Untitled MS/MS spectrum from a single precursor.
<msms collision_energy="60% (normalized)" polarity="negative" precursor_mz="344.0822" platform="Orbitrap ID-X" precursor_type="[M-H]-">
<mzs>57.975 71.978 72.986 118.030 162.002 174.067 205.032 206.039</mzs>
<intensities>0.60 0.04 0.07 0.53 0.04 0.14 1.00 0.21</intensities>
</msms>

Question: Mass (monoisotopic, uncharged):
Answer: 345.0896
Question: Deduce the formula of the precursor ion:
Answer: C15H14N5O3S-
Question: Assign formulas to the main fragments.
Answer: 206.039 C9H8N3OS-, 205.032 C9H7N3OS-, 57.975 CNS-
Question: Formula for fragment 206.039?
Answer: C9H8N3OS-
Question: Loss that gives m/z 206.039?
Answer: C6H6N2O2
Question: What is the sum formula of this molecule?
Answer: C15H15N5O3S
Question: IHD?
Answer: 11
Question: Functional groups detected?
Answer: amide, phenol, thioether, benzene ring
Question: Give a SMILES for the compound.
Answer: Cc1cc(NC(=O)CSc2nnc(-c3ccc(O)cc3)n2C)no1
